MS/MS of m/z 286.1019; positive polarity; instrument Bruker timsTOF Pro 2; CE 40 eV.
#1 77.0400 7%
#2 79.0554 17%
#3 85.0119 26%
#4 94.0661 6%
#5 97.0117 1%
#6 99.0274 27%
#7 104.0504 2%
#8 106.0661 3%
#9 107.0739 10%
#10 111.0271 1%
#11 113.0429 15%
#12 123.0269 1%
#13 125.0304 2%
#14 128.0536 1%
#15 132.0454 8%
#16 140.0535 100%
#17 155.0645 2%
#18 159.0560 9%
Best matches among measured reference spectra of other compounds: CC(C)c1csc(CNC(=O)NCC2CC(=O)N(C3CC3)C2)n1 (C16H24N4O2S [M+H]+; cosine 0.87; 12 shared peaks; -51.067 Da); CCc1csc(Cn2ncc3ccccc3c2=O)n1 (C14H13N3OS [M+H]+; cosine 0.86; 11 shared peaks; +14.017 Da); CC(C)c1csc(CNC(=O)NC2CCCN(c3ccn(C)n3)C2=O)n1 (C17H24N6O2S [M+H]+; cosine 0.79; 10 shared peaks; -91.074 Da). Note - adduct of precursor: [M+H]+. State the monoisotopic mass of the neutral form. 285.0936. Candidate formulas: C12H16FN3O2S (-0.4 ppm), C10H18F2NO4P (+1.7 ppm), C13H20NO2PS (-2.2 ppm), C15H15N3OS (+3.6 ppm), C10H21FNO3PS (-6.2 ppm); 30 CHNOPSFCl formulas within 10 ppm. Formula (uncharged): C15H15N3OS. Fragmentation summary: 159.0560 C9H7N2O+; 140.0535 C7H10NS+; 77.0400 C6H5+. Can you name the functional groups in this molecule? benzene ring, thiazole. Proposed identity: 2-{[4-(propan-2-yl)-1,3-thiazol-2-yl]methyl}-1,2-dihydrophthalazin-1-one. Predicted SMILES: CC(C)c1csc(Cn2ncc3ccccc3c2=O)n1.
